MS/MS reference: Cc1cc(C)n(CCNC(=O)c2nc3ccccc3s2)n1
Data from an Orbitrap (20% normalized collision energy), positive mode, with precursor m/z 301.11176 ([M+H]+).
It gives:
abundant (over 30%):
205.04308,301.11182
less abundant (5 to 30%):
112.03919,136.02148,166.09752
low abundance (up to 5%):
97.07591
